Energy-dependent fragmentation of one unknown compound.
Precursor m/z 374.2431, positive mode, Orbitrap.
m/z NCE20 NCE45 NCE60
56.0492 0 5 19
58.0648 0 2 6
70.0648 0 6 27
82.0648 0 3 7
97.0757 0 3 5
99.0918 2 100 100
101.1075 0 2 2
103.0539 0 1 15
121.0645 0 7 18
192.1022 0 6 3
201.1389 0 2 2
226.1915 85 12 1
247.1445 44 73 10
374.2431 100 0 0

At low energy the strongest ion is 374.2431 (C21H32N3O3+), but at high energy 99.0918 (C5H11N2+) outgrows it.
{"adduct": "[M+H]+", "fragments": "247.1445 C14H19N2O2+, 226.1915 C12H24N3O+, 121.0645 C8H9O+, 103.0539 C8H7+, 99.0918 C5H11N2+, 70.0648 C4H8N+, 56.0492 C3H6N+", "formula": "C21H31N3O3", "smiles": "O=C(CN1CCN(C(=O)C(O)Cc2ccccc2)CC1)N1CCCCCC1"}
